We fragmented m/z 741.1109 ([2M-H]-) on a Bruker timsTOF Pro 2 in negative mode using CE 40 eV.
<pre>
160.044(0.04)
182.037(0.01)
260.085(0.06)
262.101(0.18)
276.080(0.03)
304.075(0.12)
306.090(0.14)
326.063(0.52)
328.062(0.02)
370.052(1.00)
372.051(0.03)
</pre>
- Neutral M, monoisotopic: 371.0594
- Proposed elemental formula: C16H18ClNO5S
- Candidate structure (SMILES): O=C(O)C1CCS(=O)(=O)C12CN(C(=O)CCc1ccccc1Cl)C2
- What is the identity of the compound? 2-[3-(2-chlorophenyl)propanoyl]-5,5-dioxo-5lambda6-thia-2-azaspiro[3.4]octane-8-carboxylic acid
